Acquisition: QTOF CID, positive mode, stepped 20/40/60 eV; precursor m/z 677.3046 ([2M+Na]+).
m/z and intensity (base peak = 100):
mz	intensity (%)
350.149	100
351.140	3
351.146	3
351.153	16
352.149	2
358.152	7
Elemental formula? C18H21N3O3.
